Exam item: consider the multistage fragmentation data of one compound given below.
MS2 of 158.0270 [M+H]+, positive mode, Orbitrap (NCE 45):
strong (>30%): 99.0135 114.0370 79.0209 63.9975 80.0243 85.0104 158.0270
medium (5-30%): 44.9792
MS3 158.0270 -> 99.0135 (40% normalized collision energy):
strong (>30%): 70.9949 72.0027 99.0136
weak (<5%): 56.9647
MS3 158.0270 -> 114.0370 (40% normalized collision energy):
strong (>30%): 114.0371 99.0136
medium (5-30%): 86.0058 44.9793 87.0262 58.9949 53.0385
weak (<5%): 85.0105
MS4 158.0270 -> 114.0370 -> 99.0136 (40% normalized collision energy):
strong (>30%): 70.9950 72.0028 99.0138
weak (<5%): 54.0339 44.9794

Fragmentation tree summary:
C6H8NO2S+ -(C2H3O2)-> C4H5NS+
C6H8NO2S+ -(CO2)-> C5H8NS+ -(CH3)-> C4H5NS+
formula: C6H7NO2S
smiles: CCc1ncsc1C(=O)O
